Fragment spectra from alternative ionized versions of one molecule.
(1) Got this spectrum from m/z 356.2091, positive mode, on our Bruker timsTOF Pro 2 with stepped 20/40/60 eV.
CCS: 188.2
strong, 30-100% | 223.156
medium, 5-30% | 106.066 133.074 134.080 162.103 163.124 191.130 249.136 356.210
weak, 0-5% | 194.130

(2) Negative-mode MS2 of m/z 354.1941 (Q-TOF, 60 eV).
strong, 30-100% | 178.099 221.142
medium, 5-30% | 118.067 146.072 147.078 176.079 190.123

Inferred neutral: 355.2018 from 356.2091 as [M+H]+, 355.2014 from 354.1941 as [M-H]-
FORMULA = C19H25N5O2
FRAGMENTS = from the [M-H]- precursor, 221.142 C11H17N4O-; 178.099 C9H12N3O-; 147.078 C8H9N3-; 146.072 C8H8N3-; 118.067 C8H8N-
SMILES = COCc1n[nH]c(C2CN(C(=O)c3[nH]ccc3C3CC3)CC2C2CC2)n1
